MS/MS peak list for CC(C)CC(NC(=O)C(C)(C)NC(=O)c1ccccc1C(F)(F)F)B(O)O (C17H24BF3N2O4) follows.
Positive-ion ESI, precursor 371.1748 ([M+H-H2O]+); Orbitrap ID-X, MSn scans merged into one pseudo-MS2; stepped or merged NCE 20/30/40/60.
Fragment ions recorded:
tall: 145.0258 [C7H4F3+] 173.0209 [C8H4F3O+]. medium: 75.0228 [C6H3+] 113.0396 123.0352 125.0196 [C7H3F2+] 230.0789 [C11H11F3NO+] 371.1747 [C17H23BF3N2O3+]. short: 75.0040 95.0290 182.1347 [C9H17BNO2+].
